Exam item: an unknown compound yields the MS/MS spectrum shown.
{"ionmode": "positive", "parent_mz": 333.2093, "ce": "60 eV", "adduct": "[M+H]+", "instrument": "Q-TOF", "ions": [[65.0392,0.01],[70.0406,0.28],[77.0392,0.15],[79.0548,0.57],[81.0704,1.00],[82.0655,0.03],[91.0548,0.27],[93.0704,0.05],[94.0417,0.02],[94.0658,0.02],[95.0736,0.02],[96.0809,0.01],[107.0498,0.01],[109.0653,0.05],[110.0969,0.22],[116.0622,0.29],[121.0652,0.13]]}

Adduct [M+H]+ -> M = 333.2093 - 1.0073 = 332.2020 Da
Mass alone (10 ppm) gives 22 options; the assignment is C18H25FN4O, error +2.4 ppm, RDBE 8.
Interpreting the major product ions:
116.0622 C4H7FN3+, loss of C14H19NO
110.0969 C7H12N+, loss of C11H14FN3O
91.0548 C7H7+, loss of C11H19FN4O
81.0704 C6H9+, loss of C12H17FN4O
70.0406 C2H4N3+, loss of C16H22FNO
Bond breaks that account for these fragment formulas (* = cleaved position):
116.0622 *c1ncnn1CCF
110.0969 *CNC1CCCCC1*
91.0548 *c1cccc(C)c1
81.0704 *C1CCCCC1*
What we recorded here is N-{[1-(2-fluoroethyl)-1H-1,2,4-triazol-5-yl]methyl}-2-(3-methylphenoxy)cyclohexan-1-amine, with formula C18H25FN4O and SMILES Cc1cccc(OC2CCCCC2NCc2ncnn2CCF)c1.
